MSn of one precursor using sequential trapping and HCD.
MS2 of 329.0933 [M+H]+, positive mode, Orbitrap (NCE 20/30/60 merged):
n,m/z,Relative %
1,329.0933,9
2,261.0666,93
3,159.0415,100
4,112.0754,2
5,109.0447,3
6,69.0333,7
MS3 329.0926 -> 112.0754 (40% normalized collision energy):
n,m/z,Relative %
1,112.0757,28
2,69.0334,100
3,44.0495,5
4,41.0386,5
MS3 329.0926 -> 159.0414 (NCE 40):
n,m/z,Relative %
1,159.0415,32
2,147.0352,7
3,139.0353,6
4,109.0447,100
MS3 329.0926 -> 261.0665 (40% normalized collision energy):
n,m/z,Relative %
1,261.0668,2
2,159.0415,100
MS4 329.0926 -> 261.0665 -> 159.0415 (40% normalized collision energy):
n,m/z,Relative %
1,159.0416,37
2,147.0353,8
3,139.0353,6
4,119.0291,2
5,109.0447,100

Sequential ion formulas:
C15H16F3N2OS+ -(C9H6F3NS)-> C6H10NO+
C15H16F3N2OS+ -(C7H10N2OS)-> C8H6F3+
C15H16F3N2OS+ -(C4H4O)-> C11H12F3N2S+ -(C3H6N2S)-> C8H6F3+
Formula: C15H15F3N2OS
Smiles: O=C(C1CC1)N1CCN=C1SCc1ccc(C(F)(F)F)cc1
Name: GNF-Pf-2365
